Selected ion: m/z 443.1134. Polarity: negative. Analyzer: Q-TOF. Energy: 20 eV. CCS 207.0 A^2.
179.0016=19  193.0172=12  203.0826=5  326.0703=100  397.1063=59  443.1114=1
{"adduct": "[M+HCOO]-", "neutral_mass": "398.1146", "candidate_formulas": "C20H19ClN4O3 (+1.6 ppm), C16H17F3N6OS (+3.8 ppm), C10H25ClFN4O7P (+4.7 ppm), C20H16F2N4O3 (-9.7 ppm); 189 CHNOPSFCl formulas within 10 ppm", "formula": "C20H19ClN4O3", "groups": "amide, benzene ring, pyrimidine, aryl chloride", "smiles": "c1cc2c(=O)n(CC(=O)N(CCC(N)=O)Cc3ccccc3)cnc2cc1Cl"}
